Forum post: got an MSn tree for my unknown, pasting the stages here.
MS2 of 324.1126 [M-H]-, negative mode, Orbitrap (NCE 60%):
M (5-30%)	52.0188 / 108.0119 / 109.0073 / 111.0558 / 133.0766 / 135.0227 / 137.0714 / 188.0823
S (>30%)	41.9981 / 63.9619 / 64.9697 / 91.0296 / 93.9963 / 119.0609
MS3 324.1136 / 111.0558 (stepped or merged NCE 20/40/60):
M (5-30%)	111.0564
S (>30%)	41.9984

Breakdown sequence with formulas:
C13H18N5O3S-, minus C8H11N3O2S gives C5H7N2O-
Best-fit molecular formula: C13H19N5O3S. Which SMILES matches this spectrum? C1CC1c1nccc(C(=O)N2CCN(S(=O)(=O)NC)CC2)n1.
